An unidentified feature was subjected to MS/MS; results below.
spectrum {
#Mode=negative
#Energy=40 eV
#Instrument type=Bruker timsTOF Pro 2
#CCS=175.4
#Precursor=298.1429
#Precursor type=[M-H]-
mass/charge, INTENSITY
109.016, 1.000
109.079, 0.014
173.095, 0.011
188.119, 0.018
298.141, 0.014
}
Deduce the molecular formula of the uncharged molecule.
C14H17N7O
Structure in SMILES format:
c1(C)nn(C)c2nc(C(C)C)cc(C(=O)Nc3nnc[nH]3)c12
